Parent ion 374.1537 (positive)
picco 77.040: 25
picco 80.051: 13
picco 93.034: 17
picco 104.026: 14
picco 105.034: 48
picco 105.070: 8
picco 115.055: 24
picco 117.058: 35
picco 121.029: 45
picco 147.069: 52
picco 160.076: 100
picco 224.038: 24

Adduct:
[M+H]+
What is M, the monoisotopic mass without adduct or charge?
373.1460
Neutral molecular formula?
C19H23N3O3S
What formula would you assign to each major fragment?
160.076 C10H10NO+; 147.069 C9H9NO+; 105.034 C7H5O+
Degrees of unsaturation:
10
Identify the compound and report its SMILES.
C=CCNS(=O)(=O)c1ccc(C(=O)N2CCn3cccc3C2CC)cc1
Instrument:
Bruker timsTOF Pro 2
Energy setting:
60 eV
CCS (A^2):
195.5
